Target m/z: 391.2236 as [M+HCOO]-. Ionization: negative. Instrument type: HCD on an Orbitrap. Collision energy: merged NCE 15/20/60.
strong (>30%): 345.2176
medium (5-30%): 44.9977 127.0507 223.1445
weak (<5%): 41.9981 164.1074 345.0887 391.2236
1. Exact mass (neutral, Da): 346.2256
2. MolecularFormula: C20H30N2O3
3. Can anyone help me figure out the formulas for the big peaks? 345.2176 C20H29N2O3-, 223.1445 C12H19N2O2-, 127.0507 C5H7N2O2-
4. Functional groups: amide
5. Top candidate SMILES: C1=CCCC(C(=O)NC2COCC2NC(=O)C2CCC=CCC2)CC1
